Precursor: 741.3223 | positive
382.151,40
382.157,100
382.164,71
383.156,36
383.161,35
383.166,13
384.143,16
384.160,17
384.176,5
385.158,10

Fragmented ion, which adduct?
[2M+Na]+
Determine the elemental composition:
C19H25N3O2S
Instrument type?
Bruker timsTOF Pro 2
Collision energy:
40 eV
Collision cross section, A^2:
268.9
